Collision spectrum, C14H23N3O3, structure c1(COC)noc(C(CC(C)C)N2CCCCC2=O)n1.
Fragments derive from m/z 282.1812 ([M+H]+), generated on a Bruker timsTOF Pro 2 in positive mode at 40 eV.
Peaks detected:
s (over 30%):
84.081, 98.097, 100.076, 112.076, 126.092, 168.139
m (5 to 30%):
82.066, 140.144
w (up to 5%):
124.112
